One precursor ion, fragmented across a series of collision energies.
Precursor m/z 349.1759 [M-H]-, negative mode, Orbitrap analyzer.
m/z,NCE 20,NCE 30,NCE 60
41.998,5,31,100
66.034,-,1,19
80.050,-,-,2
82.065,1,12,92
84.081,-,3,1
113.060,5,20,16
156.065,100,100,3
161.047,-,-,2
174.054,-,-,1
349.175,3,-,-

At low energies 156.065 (C7H10NO3-) dominates the spectrum; 41.998 (CNO-) does so at high energies.
Which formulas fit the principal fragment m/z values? 156.065 C7H10NO3-, 41.998 CNO-. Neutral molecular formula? C18H26N2O5. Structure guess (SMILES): COc1cc2c(cc1OC)CN(C(=O)NC(CC(C)C)C(=O)O)CC2. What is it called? N-[(6,7-dimethoxy-3,4-dihydroisoquinolin-2(1H)-yl)carbonyl]-L-leucine.
